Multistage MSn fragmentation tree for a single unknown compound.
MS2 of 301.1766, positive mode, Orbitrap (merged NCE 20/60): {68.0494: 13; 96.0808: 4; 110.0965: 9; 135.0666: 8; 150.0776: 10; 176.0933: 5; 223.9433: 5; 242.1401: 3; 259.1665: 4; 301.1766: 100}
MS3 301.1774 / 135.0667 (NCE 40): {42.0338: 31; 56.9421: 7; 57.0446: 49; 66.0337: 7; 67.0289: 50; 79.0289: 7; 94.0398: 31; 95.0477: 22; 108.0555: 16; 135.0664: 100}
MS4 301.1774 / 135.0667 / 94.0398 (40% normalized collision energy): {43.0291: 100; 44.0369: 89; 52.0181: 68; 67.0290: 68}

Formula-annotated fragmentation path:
C15H21N6O+, minus C9H14N2O gives C6H7N4+, minus C2H3N gives C4H4N3+
Adduct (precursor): [M+H]+. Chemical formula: C15H20N6O. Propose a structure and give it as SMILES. c1(C)nnc2ccc(N3C(C)CC4CN(C(C)=O)CC43)nn12.
